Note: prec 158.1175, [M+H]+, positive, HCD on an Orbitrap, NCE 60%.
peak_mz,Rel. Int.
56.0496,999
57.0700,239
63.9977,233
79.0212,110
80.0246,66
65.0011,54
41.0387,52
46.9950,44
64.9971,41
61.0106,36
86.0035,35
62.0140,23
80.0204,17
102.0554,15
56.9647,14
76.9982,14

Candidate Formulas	C8H15NO2 (-0.4 ppm)
Formula	C8H15NO2
Rdbe	2
Smiles	C1CN(C(C)(C)C)C1C(=O)O
